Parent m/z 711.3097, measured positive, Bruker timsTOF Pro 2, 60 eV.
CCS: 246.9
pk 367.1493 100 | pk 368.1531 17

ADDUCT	[2M+Na]+
FORMULA	C16H20N6O3
FRAGMENTS	367.1493 C16H20N6NaO3+
